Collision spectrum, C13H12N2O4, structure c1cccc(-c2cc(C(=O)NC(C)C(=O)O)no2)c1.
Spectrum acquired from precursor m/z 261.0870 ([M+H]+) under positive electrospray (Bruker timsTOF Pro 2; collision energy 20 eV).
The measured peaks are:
peak_list <- data.frame(mz_array = c(70.030, 103.053, 105.034, 128.051, 131.049, 144.044, 144.082, 146.060, 172.041, 172.077, 187.089, 190.051, 215.081),
  intensity_array = c(36, 38, 202, 27, 90, 88, 41, 28, 558, 293, 34, 38, 1000),
  ann = c("C3H4NO+", NA, NA, "C9H6N+", NA, "C9H6NO+", NA, "C9H8NO+", "C10H6NO2+", NA, "C11H11N2O+", NA, "C12H11N2O2+"))
